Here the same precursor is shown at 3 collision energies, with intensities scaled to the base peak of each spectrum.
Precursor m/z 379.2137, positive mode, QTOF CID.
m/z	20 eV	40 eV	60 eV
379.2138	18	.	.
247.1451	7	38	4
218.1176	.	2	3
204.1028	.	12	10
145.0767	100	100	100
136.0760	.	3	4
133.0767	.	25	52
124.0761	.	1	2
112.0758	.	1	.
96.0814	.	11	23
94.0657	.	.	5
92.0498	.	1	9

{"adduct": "[M+H]+", "fragments": "247.1451 C14H19N2O2+; 204.1028 C12H14NO2+; 145.0767 C9H9N2+; 133.0767 C8H9N2+; 96.0814 C6H10N+", "formula": "C22H26N4O2", "smiles": "COc1ccccc1NC(=O)C1CCN(Cc2cnc3c(C)cccn23)CC1"}
